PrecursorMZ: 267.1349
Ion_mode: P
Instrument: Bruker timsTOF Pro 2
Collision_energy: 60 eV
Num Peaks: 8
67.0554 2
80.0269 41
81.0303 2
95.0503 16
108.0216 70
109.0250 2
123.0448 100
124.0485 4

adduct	[M+H]+
formula	C13H18N2O4
smiles	CCc1occc1C(=O)N1CCC(O)(C(N)=O)CC1
